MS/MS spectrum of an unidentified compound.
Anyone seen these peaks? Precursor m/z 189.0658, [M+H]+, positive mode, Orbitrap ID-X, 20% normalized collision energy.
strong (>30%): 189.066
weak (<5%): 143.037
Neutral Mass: 188.0586
Precursor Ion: C10H9N2O2+
Formula: C10H8N2O2
Rdbe: 8
Groups: carboxylic acid, benzene ring, pyridine
Smiles: Nc1nccc2cc(C(=O)O)ccc12
